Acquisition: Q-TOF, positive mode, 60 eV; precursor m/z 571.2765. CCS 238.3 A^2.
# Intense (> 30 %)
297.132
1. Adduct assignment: [2M+Na]+
2. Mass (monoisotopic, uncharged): 274.1430
3. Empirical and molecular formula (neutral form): C14H18N4O2
